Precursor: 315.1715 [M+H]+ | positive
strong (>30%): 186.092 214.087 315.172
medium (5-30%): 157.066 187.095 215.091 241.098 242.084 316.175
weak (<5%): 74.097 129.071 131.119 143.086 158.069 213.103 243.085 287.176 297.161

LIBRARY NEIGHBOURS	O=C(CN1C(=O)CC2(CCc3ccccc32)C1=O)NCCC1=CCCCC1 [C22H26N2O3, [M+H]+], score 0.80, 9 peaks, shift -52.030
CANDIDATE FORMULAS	C13H25F3N2OS (+0.8 ppm), C12H24F2N2O5 (-3.5 ppm), C18H22N2O3 (+3.8 ppm); 36 CHNOPSFCl formulas within 10 ppm
FORMULA	C18H22N2O3
FRAGMENTS	242.084 C14H12NO3+; 214.087 C13H12NO2+; 186.092 C12H12NO+
RDBE	9
SMILES	CC(C)CNC(=O)CN1C(=O)CC2(CCc3ccccc32)C1=O
INSTRUMENT	Bruker timsTOF Pro 2
COLLISION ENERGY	20 eV
CCS	176.9
